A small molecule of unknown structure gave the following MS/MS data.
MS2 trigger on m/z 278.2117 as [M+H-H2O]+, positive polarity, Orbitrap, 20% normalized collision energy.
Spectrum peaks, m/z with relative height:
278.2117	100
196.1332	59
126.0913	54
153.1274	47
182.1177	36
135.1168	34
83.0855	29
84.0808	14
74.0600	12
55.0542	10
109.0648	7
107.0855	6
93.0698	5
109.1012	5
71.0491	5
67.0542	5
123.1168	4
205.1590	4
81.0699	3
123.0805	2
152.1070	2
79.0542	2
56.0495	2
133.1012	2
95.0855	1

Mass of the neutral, [M+H-H2O]+ basis: 278.2117 + 17.0033 = 295.2150 Da
The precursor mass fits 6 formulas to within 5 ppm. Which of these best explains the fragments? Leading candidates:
C17H29NO3 +0.8 ppm, 100%
C10H29N7OS -1.5 ppm, 21%
C14H30FNO4 -3.0 ppm, 21%
C12H30ClN5O +3.7 ppm, 17%
C11H30N5O2P +4.3 ppm, 56%
Under C17H29NO3, m/z 182.1177 reads as C10H16NO2+; under C11H30N5O2P it has no valid formula.
Scoring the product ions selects C17H29NO3 (mass error +0.8 ppm, RDBE 4).
Reading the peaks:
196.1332 C11H18NO2+, loss of C6H10
182.1177 C10H16NO2+, loss of C7H12
153.1274 C10H17O+, loss of C7H11NO
135.1168 C10H15+, loss of C7H13NO2
126.0913 C7H12NO+, loss of C10H16O
84.0808 C5H10N+, loss of C12H18O2
83.0855 C6H11+, loss of C11H17NO2
Product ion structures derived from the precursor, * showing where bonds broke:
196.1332 *C(=O)NC1CCOC2(CCCCC2)C1
153.1274 *C1CCOC2(CCCCC2)C1
126.0913 *NC(=O)CC(*)(C)C1CC1
Conclusion: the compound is CC(O)(CC(=O)NC1CCOC2(CCCCC2)C1)C1CC1, formula C17H29NO3.
